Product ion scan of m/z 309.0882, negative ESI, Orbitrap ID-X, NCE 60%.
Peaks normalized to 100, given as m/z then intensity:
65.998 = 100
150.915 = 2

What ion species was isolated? [M-H]-
Molecule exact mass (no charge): 310.0954
State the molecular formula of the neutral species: C17H14N2O4
Structure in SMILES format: COc1cc(C(=O)Nc2ccc(Oc3ccccc3)cc2)on1
